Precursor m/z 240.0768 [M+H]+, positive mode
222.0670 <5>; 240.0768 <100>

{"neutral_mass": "239.0695", "formula": "C13H9N3O2", "neutral_losses": "H2O (water) to 222.0670", "smiles": "O=C(O)c1cnn2c(-c3ccccc3)ccnc12", "instrument": "Orbitrap ID-X", "collision_energy": "20% (normalized)"}
